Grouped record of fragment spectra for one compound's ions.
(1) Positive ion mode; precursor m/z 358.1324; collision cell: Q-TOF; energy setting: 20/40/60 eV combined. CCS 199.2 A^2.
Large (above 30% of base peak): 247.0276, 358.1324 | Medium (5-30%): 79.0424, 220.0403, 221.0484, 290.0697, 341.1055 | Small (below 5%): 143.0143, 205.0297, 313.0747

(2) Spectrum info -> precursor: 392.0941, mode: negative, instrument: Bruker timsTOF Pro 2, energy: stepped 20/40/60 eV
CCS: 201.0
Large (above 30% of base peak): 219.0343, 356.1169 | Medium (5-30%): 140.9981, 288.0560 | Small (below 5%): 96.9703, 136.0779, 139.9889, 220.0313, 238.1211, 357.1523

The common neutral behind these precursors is 357.1251 from 358.1324 as [M+H]+, 357.1247 from 392.0941 as [M+Cl]-.
Q: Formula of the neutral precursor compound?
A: C19H20ClN3O2
Q: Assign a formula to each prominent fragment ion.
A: from the [M+H]+ precursor, 341.1055 C19H18ClN2O2+; 290.0697 C14H13ClN3O2+; 247.0276 C12H8ClN2O2+; 221.0484 C11H10ClN2O+; 79.0424 C5H5N+
Q: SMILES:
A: NC1(C(=O)Nc2ccc(Oc3ccncc3)c(Cl)c2)CC2(CCC2)C1
